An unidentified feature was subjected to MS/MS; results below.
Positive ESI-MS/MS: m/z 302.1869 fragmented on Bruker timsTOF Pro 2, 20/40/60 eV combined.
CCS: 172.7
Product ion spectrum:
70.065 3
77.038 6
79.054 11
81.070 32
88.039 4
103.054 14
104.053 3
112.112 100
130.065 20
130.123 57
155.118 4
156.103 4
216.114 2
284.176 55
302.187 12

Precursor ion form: [M+H]+. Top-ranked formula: C17H23N3O2. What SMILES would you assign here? CC(NC(=O)N(C)CC1CCCC1O)c1cccc(C#N)c1. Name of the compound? 1-[1-(3-cyanophenyl)ethyl]-3-[(2-hydroxycyclopentyl)methyl]-3-methylurea.
